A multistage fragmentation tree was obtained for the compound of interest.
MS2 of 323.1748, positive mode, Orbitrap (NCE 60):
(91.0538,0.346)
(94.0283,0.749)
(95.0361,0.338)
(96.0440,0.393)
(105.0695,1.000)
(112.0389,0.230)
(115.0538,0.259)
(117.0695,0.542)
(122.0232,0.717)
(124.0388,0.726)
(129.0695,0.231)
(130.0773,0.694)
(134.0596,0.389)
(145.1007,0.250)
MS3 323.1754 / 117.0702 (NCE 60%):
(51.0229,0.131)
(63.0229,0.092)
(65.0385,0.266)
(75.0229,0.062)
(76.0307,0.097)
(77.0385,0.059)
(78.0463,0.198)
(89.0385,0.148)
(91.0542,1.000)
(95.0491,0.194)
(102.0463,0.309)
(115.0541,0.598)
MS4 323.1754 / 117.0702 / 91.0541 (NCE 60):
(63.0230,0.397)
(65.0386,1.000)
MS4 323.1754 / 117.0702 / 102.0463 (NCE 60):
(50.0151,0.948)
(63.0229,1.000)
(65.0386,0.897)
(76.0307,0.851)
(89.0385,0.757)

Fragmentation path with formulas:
C20H23N2O2+, minus C11H14N2O2 gives C9H9+, minus C2H2 gives C7H7+
C20H23N2O2+, minus C11H14N2O2 gives C9H9+, minus CH3 gives C8H6+
The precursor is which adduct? [M+H]+
Predicted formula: C20H22N2O2
Which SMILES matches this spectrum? Cc1ccccc1C1CC(N(C(=O)c2cncc(O)c2)C2CC2)C1
